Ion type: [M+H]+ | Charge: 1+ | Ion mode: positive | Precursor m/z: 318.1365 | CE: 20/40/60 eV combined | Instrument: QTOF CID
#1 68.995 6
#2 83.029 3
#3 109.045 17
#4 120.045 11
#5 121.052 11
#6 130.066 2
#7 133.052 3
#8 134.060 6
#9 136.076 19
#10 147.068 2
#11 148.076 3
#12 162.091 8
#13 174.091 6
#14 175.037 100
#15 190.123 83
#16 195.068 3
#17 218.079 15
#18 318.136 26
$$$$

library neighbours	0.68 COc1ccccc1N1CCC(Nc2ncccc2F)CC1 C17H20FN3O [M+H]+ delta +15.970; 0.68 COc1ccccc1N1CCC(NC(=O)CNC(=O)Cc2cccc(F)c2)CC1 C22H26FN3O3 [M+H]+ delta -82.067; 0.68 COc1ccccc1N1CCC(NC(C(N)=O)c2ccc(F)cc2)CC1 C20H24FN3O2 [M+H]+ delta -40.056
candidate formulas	C17H20ClN3O (-0.8 ppm), C9H22Cl2FN7 (-1.7 ppm), C10H16F5N5O (+5.4 ppm); 42 CHNOPSFCl formulas within 10 ppm
formula	C17H20ClN3O
smiles	COc1ccccc1N1CCC(Nc2ccc(Cl)cn2)CC1
